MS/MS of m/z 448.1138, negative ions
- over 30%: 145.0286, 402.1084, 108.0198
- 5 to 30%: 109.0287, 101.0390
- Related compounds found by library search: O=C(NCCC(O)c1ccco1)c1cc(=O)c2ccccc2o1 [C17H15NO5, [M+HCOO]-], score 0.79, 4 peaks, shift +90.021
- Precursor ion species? [M+HCOO]-
- Molecular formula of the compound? C22H17N3O5
- formula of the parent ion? C23H18N3O7-
- Which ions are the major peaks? 402.1084 C22H16N3O5-; 145.0286 C9H5O2-; 108.0198 C4H2N3O-
- Propose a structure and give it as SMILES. O=C(Nc1cnn(CC2COc3ccccc3O2)c1)c1cc(=O)c2ccccc2o1
- Which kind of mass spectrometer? Orbitrap ID-X
- Which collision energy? stepped or merged NCE 20/30/60
